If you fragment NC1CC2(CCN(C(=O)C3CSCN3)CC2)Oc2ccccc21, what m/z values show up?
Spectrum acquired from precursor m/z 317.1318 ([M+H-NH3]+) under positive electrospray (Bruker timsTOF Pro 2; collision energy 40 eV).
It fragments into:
strong (over 30%): [88.0213, 185.0966]
medium (5 to 30%): [107.0497, 145.0651, 157.0651, 167.0862, 173.0964, 202.1230, 214.1244]
weak (up to 5%): [79.0546, 135.0433, 144.0573, 145.1027, 147.0837, 157.0991, 157.1036, 159.0815, 165.0687, 170.0741]
Ion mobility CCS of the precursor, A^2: 178.6
